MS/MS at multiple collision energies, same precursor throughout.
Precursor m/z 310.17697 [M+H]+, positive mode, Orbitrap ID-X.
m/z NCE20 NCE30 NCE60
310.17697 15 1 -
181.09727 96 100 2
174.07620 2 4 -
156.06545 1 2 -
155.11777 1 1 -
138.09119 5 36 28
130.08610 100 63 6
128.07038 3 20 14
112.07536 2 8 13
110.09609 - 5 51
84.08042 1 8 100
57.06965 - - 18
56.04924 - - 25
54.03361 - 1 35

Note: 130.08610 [C6H12NO2+] is the top peak at low CE, replaced by 84.08042 [C5H10N+] once the energy is high.
FRAGMENTS: 181.09727 C9H13N2O2+; 138.09119 C8H12NO+; 130.08610 C6H12NO2+; 128.07038 C6H10NO2+; 112.07536 C6H10NO+; 110.09609 C7H12N+; 84.08042 C5H10N+; 57.06965 C4H9+
FORMULA: C15H23N3O4
SMILES: C(=O)(NCc1nc(C(C)(C)C)co1)N1CCCC(C(=O)O)C1
